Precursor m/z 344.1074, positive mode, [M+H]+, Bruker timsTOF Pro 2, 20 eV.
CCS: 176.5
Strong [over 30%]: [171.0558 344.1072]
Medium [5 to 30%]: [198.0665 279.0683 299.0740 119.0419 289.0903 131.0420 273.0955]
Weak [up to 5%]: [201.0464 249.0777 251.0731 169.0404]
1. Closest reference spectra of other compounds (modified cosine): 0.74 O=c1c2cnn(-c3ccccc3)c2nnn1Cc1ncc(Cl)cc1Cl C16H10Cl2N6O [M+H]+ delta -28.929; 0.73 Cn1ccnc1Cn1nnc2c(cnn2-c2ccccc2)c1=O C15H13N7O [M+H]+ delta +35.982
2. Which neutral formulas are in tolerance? C14H15F6NO2 (-1.7 ppm), C22H14FNO2 (-2.1 ppm), C15H11F2N7O (+2.4 ppm), C12H15F2N7OS (-7.5 ppm), C14H13N7O4 (-8.1 ppm); 77 CHNOPSFCl formulas within 10 ppm
3. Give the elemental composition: C15H11F2N7O
4. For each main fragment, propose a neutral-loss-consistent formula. 131.0420 C5H5F2N2+; 119.0419 C4H5F2N2+
5. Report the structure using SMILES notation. O=c1c2cnn(-c3ccccc3)c2nnn1Cc1nccn1C(F)F
